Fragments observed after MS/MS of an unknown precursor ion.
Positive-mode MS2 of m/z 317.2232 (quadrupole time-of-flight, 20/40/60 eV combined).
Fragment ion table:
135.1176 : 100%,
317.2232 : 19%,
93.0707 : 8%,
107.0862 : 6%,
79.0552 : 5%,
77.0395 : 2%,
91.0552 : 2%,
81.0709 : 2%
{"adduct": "[M+H]+", "formula": "C19H28N2O2", "smiles": "CC1OCCC1C(=O)N(CCC#N)C12CC3CC(CC(C3)C1)C2"}
